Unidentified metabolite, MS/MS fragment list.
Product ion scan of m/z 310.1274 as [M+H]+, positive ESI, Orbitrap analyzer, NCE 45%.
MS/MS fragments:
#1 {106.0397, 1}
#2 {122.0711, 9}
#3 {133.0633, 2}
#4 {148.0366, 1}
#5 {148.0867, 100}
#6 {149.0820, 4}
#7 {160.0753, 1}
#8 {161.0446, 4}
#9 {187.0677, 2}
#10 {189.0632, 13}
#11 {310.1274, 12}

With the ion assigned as [M+H]+, the free molecule has mass 310.1274 - 1.0073 = 309.1201.
Mass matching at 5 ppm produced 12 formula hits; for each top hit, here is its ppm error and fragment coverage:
C14H14F3N5 0.0 ppm, 98%
C9H20N5O5P -0.3 ppm, 20%
C9H20FN7S2 -1.4 ppm, 17%
C11H15F4N5O -3.7 ppm, 99%
Tied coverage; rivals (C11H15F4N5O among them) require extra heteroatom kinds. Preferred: C14H14F3N5, 0.0 ppm, RDBE 9.
Observed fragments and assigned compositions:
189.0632 C8H8F3N2+, loss of C6H7N3
149.0820 C7H9N4+, loss of C7H6F3N
148.0867 C8H10N3+, loss of C6H5F3N2
122.0711 C6H8N3+, loss of C8H7F3N2
Cleavage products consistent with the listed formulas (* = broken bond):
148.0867 *CCN(CC*)c1ncccn1
Note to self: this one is FC(F)(F)c1cc(N2CCN(c3ncccn3)CC2)ccn1, C14H14F3N5.
Positional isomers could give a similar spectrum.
